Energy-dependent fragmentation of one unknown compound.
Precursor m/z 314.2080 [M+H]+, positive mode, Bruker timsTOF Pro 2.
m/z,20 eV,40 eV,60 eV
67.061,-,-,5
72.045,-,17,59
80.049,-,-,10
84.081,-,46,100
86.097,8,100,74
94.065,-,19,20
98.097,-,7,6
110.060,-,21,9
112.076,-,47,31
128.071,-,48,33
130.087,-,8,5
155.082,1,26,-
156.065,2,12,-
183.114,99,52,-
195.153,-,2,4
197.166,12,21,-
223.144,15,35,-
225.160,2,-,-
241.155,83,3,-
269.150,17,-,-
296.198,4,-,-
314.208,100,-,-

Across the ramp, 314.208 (C15H28N3O4+) is the base peak at the low end and 84.081 (C5H10N+) at the high end.
FRAGMENTS	269.150 C13H21N2O4+; 241.155 C12H21N2O3+; 223.144 C12H19N2O2+; 197.166 C11H21N2O+; 183.114 C9H15N2O2+; 156.065 C7H10NO3+; 155.082 C7H11N2O2+; 128.071 C6H10NO2+
FORMULA	C15H27N3O4
SMILES	CN(C)C(=O)N1CCCC(C(=O)NC(C(=O)O)C(C)(C)C)C1
